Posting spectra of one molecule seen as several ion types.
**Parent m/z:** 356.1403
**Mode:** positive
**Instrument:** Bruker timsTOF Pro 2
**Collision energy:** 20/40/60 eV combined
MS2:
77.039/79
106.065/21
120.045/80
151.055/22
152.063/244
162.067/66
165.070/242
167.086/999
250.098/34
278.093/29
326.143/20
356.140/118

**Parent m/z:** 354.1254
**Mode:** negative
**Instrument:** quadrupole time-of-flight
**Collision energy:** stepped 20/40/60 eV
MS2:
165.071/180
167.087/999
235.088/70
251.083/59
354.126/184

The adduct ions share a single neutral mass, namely 355.1330 from 356.1403 as [M+H]+; 355.1327 from 354.1254 as [M-H]-.
From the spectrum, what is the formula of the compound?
C22H17N3O2
Which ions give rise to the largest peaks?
from the [M-H]- precursor, 167.087 C13H11-; 165.071 C13H9-
Any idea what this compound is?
2,2-diphenyl-N-(4-phenyl-1,2,5-oxadiazol-3-yl)acetamide
Elucidated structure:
O=C(Nc1nonc1-c1ccccc1)C(c1ccccc1)c1ccccc1
